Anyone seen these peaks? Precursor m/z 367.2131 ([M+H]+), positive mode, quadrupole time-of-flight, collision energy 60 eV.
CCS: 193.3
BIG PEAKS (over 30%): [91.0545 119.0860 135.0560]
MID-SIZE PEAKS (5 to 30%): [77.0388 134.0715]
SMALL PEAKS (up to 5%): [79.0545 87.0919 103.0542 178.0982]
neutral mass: 366.2056
precursor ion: C21H27N4O2+
fragments: 178.0982 C9H12N3O+; 135.0560 C7H7N2O+; 134.0715 C7H8N3+; 119.0860 C9H11+; 87.0919 C4H11N2+; 79.0545 C6H7+; 77.0388 C6H5+
diagnostic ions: 77.0388 = phenyl
formula: C21H26N4O2
rdbe: 11
groups: amide, benzene ring, piperazine, pyrazole
smiles: CC(C)(C(=O)N1CCN(C(=O)c2cc(C3CC3)[nH]n2)CC1)c1ccccc1
